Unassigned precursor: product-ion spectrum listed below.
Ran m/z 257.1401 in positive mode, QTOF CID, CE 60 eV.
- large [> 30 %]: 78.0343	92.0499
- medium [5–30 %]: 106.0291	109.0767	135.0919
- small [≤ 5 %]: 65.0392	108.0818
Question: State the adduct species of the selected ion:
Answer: [M+H]+
Question: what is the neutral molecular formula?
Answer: C14H16N4O
Question: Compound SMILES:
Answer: Cc1ccnc(NCCNC(=O)c2cccnc2)c1
